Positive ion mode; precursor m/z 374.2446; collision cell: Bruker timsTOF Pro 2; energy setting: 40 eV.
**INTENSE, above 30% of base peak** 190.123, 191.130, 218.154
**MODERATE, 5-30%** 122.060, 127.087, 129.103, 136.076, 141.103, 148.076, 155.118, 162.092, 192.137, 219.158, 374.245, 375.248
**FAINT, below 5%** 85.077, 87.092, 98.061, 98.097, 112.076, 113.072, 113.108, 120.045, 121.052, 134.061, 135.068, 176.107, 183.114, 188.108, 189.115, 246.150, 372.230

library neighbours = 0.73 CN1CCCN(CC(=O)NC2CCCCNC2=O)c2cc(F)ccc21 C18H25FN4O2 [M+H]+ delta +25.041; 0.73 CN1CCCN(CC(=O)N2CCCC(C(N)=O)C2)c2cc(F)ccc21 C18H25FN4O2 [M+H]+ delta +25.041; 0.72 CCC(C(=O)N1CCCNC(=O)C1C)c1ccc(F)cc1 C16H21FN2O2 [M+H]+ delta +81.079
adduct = [M+H]+
formula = C21H31N3O3
rdbe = 8
smiles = CC(=O)N1CCN(C(=O)C(C)Oc2ccccc2N2CCCC(C)C2)CC1
